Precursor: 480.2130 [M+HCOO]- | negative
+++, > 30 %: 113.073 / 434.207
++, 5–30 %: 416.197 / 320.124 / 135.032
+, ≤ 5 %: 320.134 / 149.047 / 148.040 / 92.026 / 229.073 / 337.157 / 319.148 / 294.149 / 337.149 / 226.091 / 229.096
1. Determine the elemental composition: C25H29N3O4
2. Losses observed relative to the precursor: CH2O2 (formic acid from the adduct) to 434.207
3. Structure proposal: NC(=O)C1CCCN1C(=O)C1CCN(C(=O)c2ccc(OCc3ccccc3)cc2)CC1
4. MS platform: Bruker timsTOF Pro 2
5. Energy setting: 40 eV
6. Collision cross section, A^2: 225.1
